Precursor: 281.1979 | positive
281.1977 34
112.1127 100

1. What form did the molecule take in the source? [M+H]+
2. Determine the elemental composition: C14H24N4O2
3. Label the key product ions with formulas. 112.1127 C7H14N+
4. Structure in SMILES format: CCOc1cc(C(=O)N(C)C2CCN(CC)CC2)n[nH]1
5. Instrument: Bruker timsTOF Pro 2
6. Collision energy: 20 eV
7. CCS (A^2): 169.0
